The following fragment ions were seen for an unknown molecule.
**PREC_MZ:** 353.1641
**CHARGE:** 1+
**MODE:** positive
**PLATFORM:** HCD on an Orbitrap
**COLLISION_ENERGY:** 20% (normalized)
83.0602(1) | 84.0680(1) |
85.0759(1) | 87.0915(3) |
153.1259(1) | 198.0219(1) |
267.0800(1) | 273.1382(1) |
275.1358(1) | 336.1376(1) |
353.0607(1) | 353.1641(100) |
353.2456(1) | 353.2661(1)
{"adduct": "[M+H]+", "neutral_mass": "352.1569", "precursor_ion": "C16H25N4O3S+", "formula": "C16H24N4O3S", "rdbe": "7", "groups": "amide; secondary amine; tertiary amine; sulfonamide; benzene ring; piperazine; pyrrolidine", "smiles": "Cc1ccc(S(=O)(=O)N2CCC(N3CCNCC3)C2)cc1C(N)=O"}
